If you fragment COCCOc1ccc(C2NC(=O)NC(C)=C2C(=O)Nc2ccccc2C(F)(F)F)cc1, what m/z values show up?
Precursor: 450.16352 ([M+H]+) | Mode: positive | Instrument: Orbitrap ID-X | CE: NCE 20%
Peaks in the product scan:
# +++ (over 30%)
298.07974 [C13H11F3N3O2+]
# ++ (5 to 30%)
137.03415 [C6H5N2O2+], 246.11238 [C14H16NO3+]
# + (up to 5%)
278.07358 [C13H10F2N3O2+]
